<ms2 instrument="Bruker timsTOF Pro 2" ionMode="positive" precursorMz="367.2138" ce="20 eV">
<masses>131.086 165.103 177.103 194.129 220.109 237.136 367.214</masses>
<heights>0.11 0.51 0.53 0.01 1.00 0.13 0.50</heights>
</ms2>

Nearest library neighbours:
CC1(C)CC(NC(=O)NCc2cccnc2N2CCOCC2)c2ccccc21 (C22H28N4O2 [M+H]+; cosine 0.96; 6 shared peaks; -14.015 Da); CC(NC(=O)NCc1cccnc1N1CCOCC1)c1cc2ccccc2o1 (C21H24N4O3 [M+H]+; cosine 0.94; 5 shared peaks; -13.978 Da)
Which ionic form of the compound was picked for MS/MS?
[M+H]+
Which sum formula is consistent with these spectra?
C21H26N4O2
Main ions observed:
220.109 C11H14N3O2+; 177.103 C10H13N2O+; 165.103 C9H13N2O+
List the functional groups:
urea, benzene ring, pyridine, morpholine
Deduced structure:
O=C(NCc1cccnc1N1CCOCC1)NC1CCCc2ccccc21
